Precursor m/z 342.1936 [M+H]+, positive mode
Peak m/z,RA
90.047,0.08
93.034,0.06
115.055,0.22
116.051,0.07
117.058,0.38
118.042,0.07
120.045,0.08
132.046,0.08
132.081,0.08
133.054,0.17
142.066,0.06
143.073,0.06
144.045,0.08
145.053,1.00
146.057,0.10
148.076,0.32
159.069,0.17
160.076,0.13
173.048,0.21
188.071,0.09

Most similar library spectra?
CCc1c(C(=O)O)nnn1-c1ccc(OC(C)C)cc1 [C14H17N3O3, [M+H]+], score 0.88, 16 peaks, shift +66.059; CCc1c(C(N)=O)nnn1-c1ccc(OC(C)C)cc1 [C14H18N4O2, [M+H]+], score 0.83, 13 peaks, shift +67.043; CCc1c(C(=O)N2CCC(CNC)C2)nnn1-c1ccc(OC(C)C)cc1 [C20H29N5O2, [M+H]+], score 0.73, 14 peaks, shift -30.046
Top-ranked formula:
C18H23N5O2
Precursor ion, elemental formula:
C18H24N5O2+
Which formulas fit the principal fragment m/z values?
173.048 C8H5N4O+; 159.069 C8H7N4+; 115.055 C9H7+
Give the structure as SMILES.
CCc1c(C(=O)NCC(C)C#N)nnn1-c1ccc(OC(C)C)cc1
MS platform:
Bruker timsTOF Pro 2
Which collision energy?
60 eV
CCS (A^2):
190.7
